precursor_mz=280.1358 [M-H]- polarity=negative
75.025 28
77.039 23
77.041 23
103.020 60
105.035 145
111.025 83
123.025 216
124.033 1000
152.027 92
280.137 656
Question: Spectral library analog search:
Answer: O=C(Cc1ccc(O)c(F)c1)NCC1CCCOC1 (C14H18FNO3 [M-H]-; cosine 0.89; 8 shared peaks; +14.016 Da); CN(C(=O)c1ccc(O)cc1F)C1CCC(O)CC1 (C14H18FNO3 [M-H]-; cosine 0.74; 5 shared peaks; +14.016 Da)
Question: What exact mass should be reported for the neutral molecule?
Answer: 281.1427
Question: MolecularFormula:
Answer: C15H20FNO3
Question: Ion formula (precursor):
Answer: C15H19FNO3-
Question: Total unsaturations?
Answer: 6
Question: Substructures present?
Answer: amide, phenol, benzene ring, aryl fluoride
Question: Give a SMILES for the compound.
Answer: CC1(C)CC(NC(=O)Cc2ccc(O)c(F)c2)CCO1
Question: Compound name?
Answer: N-(2,2-dimethyloxan-4-yl)-2-(3-fluoro-4-hydroxyphenyl)acetamide
Question: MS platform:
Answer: Bruker timsTOF Pro 2
Question: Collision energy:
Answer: 40 eV
Question: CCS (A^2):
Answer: 173.8
